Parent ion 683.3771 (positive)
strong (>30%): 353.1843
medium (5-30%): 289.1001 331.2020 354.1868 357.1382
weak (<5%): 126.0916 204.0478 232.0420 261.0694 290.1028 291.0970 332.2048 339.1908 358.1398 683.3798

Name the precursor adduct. [2M+Na]+
Monoisotopic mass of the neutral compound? 330.1943
Elemental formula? C19H26N2O3
For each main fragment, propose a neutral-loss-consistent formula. 353.1843 C19H26N2NaO3+
Substructure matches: amide, tertiary amine, benzene ring, morpholine, pyrrolidine
Proposed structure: c1cccc(C2(C)CN(C(=O)C3CN4CCCC4CO3)CCO2)c1
Which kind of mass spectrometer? Bruker timsTOF Pro 2
Energy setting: stepped 20/40/60 eV
CCS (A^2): 261.2
